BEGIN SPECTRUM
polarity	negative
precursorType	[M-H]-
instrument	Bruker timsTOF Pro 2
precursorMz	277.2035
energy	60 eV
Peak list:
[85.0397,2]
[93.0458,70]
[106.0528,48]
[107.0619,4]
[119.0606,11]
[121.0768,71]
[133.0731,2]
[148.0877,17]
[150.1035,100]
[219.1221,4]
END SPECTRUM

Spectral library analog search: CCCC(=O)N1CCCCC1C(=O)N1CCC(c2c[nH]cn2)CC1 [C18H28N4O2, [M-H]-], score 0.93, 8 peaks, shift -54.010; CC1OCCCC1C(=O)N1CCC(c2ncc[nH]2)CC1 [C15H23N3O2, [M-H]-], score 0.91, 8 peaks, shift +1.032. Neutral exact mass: 278.2107. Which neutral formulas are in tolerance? C15H26N4O (+0.4 ppm), C12H27FN4O2 (-3.7 ppm), C14H30O5 (+5.2 ppm), C8H23FN10 (+6.0 ppm), C14H31ClN2O (-6.2 ppm); 6 CHNOPSFCl formulas within 10 ppm. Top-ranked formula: C15H26N4O. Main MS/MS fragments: 219.1221 C11H15N4O-; 150.1035 C8H12N3-; 148.0877 C8H10N3-; 121.0768 C7H9N2-; 119.0606 C7H7N2-; 107.0619 C6H7N2-; 106.0528 C6H6N2-; 93.0458 C5H5N2-. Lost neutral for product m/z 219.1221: C4H10. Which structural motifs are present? amide, tertiary amine, piperidine, imidazole. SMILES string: CC(C)C(C(=O)N1CCC(c2c[nH]cn2)CC1)N(C)C. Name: (2S)-2-(dimethylamino)-1-[4-(1H-imidazol-4-yl)piperidin-1-yl]-3-methylbutan-1-one.
